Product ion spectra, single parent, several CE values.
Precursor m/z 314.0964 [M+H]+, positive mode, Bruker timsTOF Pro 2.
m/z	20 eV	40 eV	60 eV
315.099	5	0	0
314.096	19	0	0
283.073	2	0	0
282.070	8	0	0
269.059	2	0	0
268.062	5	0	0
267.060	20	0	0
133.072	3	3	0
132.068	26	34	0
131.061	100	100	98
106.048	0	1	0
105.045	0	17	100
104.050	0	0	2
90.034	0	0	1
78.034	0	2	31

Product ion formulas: 267.060 C15H11N2OS+; 132.068 C8H8N2+; 131.061 C8H7N2+. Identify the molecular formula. C16H15N3O2S. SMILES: c1ccc(C(=O)NOC)c(SCc2cn3ccccc3n2)c1. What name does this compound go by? 2-[({imidazo[1,2-a]pyridin-2-yl}methyl)sulfanyl]-N-methoxybenzamide.
